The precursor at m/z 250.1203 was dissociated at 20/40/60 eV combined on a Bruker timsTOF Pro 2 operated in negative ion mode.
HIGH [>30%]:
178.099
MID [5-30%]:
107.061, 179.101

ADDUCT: [M-H]-
NEUTRAL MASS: 251.1270
PRECURSOR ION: C12H16N3O3-
FRAGMENTS: 178.099 C9H12N3O-, 107.061 C6H7N2-
FORMULA: C12H17N3O3
RDBE: 6
GROUPS: carboxylic acid; amide; pyrazole
SMILES: CCN(CCC(=O)O)C(=O)c1cc(C2CC2)[nH]n1
